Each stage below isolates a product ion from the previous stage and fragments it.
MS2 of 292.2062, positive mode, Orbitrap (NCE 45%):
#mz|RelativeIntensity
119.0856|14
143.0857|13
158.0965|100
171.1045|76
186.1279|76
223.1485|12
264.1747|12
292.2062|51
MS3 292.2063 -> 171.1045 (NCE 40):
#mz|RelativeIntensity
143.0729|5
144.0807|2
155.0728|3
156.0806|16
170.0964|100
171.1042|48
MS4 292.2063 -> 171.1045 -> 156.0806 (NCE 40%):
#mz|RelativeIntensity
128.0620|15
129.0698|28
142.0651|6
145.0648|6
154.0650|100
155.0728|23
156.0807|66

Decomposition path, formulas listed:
C21H26N+ -(C9H13)-> C12H13N+ -(CH3)-> C11H10N+
What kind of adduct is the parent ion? [M+H-H2O]+. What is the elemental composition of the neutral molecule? C21H27NO. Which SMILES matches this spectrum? Cc1cc(C)cc(C(O)(c2cc(C)cc(C)c2)C2CCCN2)c1.
